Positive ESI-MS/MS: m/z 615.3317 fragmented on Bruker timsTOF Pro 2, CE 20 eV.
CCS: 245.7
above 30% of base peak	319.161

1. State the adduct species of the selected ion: [2M+Na]+
2. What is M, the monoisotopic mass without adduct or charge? 296.1712
3. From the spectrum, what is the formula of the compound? C13H23F3N2O2
4. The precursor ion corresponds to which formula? C26H46F6N4NaO4+
